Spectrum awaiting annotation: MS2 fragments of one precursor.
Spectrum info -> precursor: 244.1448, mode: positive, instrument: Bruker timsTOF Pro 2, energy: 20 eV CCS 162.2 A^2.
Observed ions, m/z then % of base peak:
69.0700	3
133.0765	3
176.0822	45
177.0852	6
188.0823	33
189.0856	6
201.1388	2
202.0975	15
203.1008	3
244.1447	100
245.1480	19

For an [M+H]+ ion, the uncharged species has mass 244.1448 - 1.0073 = 243.1375 Da.
Candidates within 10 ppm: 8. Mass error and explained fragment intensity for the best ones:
C6H19ClFN7 +0.3 ppm, 36%
C14H17N3O +1.5 ppm, 75%
C11H18FN3O2 -3.2 ppm, 2%
C9H17F4N3 +6.8 ppm, 13%
C7H14FN9 +7.8 ppm, 5%
Highest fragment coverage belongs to C14H17N3O, which deviates by +1.5 ppm and has RDBE 8.
With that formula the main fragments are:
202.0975 C11H12N3O+, loss of C3H6
188.0823 C10H10N3O+, loss of C4H8
176.0822 C9H10N3O+, loss of C5H8
133.0765 C8H9N2+, loss of C6H9NO
69.0700 C5H9+, loss of C9H9N3O
Fragments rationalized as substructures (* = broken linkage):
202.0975 *C(*)CNc1cccc(-c2nnc(C)o2)c1
188.0823 *CNc1cccc(-c2nnc(C)o2)c1
176.0822 *Nc1cccc(-c2nnc(C)o2)c1
69.0700 *CC1CC1C
Everything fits 3-(5-methyl-1,3,4-oxadiazol-2-yl)-N-[(2-methylcyclopropyl)methyl]aniline, C14H17N3O, SMILES Cc1nnc(-c2cccc(NCC3CC3C)c2)o1.
